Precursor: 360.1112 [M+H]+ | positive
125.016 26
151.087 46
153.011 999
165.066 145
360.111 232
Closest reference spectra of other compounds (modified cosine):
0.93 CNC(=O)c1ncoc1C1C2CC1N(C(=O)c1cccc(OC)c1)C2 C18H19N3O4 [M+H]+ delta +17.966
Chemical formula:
C18H18ClN3O3
Fragment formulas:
165.066 C8H9N2O2+; 153.011 C8H6ClO+; 151.087 C8H11N2O+
Library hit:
5-[2-(5-chloro-2-methylbenzoyl)-2-azabicyclo[2.1.1]hexan-5-yl]-N-methyl-1,3-oxazole-4-carboxamide
Which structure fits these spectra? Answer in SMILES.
N1(C(=O)c2cc(Cl)ccc2C)CC2CC1C2c1ocnc1C(=O)NC
Which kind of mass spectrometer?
Bruker timsTOF Pro 2
CE:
20 eV
CCS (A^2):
175.2
